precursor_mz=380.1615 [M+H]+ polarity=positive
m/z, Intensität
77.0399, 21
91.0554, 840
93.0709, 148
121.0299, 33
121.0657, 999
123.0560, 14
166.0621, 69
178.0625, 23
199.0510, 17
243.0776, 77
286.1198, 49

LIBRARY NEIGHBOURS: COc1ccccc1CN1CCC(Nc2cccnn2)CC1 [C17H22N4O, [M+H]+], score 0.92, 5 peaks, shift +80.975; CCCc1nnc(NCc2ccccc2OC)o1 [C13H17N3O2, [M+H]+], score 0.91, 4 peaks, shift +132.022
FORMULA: C21H21N3O4
SMILES: COc1ccccc1CNC(=O)c1ccc(=O)n(CCOc2ccccc2)n1
NAME: N-[(2-methoxyphenyl)methyl]-6-oxo-1-(2-phenoxyethyl)-1,6-dihydropyridazine-3-carboxamide
INSTRUMENT: Bruker timsTOF Pro 2
COLLISION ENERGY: 40 eV
CCS: 186.0
